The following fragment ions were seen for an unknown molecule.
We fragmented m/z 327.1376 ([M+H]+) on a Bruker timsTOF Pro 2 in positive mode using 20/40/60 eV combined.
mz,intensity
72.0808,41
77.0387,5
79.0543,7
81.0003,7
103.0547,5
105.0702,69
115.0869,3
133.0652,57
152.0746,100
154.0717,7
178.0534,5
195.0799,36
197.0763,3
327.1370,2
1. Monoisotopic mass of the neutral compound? 326.1300
2. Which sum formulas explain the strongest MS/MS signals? 152.0746 C5H14NO2S+, 133.0652 C9H9O+, 105.0702 C8H9+
3. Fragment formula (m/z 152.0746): C5H14NO2S+
4. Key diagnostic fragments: 77.0387 = phenyl
5. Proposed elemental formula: C15H22N2O4S
6. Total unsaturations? 6
7. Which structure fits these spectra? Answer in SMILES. Cc1ccc2c(c1)C(NC(=O)NCC(C)(C)S(C)(=O)=O)CO2
